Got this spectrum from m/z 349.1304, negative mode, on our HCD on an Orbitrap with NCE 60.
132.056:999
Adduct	[M-H]-
Formula	C19H18N4O3
Smiles	c12ccccc1n1c(n2)NC(C(=O)Nc2ccccc2OCC)CC1=O
